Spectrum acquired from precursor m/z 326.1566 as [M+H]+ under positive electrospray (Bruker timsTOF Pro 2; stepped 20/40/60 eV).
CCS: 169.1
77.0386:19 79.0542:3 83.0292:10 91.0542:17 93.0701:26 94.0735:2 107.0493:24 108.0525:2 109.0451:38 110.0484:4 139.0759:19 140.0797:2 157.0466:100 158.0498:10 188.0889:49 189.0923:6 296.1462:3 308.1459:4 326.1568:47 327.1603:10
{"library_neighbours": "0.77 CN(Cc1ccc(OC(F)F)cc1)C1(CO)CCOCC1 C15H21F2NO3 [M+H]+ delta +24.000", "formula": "C17H21F2NO3", "precursor_ion": "C17H22F2NO3+", "fragments": "308.1459 C17H20F2NO2+; 188.0889 C9H12F2NO+; 157.0466 C8H7F2O+; 109.0451 C7H6F+; 107.0493 C7H7O+; 93.0701 C7H9+; 91.0542 C7H7+; 77.0386 C6H5+", "groups": "amide; benzene ring", "smiles": "CN(Cc1cccc(OC(F)F)c1)C(=O)C1CC12CCOCC2", "name": "N-{[3-(difluoromethoxy)phenyl]methyl}-N-methyl-6-oxaspiro[2.5]octane-1-carboxamide"}
